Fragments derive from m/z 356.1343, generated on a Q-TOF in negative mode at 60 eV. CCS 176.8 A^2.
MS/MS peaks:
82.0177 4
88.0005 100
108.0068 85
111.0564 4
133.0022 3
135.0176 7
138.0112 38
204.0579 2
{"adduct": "[M-H]-", "formula": "C15H18F3N5O2", "smiles": "O(c1cnn(CC)c1)C1CCCC1NC(=O)c1[nH]ncc1C(F)(F)F"}
